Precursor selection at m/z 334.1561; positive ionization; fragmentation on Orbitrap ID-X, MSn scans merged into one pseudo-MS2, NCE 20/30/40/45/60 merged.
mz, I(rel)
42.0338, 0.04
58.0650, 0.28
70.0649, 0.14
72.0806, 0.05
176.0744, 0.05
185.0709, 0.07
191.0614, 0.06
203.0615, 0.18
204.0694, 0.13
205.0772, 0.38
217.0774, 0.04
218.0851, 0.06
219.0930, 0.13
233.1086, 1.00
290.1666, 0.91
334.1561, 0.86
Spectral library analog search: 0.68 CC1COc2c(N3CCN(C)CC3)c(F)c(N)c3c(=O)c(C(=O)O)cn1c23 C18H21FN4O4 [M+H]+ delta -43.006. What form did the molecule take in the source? [M+H]+. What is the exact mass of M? 333.1489. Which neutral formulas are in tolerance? C17H20FN3O3 (-0.1 ppm), C19H24ClNO2 (-2.2 ppm), C12H21ClFN7O (+2.4 ppm), C14H27ClF3NS (-5.0 ppm); 23 CHNOPSFCl formulas within 5 ppm. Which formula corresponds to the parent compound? C17H20FN3O3. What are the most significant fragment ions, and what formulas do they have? 290.1666 C16H21FN3O+; 233.1086 C13H14FN2O+; 205.0772 C11H10FN2O+; 203.0615 C11H8FN2O+; 58.0650 C3H8N+. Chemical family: Quinolines and derivatives / Quinoline carboxylic acids. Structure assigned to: Pefloxacin. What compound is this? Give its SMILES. O=C(O)c1cn(CC)c2cc(N3CCN(C)CC3)c(F)cc2c1=O.
